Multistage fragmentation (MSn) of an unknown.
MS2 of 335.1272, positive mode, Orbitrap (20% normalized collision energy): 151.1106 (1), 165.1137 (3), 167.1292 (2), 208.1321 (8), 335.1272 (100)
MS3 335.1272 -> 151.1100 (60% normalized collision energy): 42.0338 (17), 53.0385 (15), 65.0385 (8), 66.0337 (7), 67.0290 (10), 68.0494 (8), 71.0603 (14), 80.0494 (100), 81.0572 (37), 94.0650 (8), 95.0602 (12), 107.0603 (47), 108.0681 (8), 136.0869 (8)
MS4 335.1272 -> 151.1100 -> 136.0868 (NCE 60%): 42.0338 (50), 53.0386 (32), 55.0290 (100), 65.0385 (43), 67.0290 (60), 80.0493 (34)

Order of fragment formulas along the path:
C16H20ClN4O2+ -(C8H7ClNO2)-> C8H13N3+ -(CH3)-> C7H10N3+
- Precursor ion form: [M+H]+
- What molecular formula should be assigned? C16H19ClN4O2
- Identify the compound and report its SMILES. Cc1cc(CNC(=O)COc2ccc(Cl)cc2)nc(N(C)C)n1
